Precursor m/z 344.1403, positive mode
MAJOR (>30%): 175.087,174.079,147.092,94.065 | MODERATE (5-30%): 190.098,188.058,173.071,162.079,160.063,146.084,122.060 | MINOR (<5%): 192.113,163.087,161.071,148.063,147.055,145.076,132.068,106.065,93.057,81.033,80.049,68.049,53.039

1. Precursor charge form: [M+H]+
2. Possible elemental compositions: C18H18FN3O3 (-0.6 ppm), C9H20F2N7O3P (-0.9 ppm), C19H22NO3P (-2.1 ppm), C13H18F5N3O2 (+3.2 ppm), C13H27ClFN3S2 (+3.3 ppm); 30 CHNOPSFCl formulas within 5 ppm
3. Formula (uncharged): C18H18FN3O3
4. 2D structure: Cn1cc(-c2ccco2)nc1CCNC(=O)COc1ccc(F)cc1
5. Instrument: Orbitrap ID-X
6. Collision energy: NCE 60
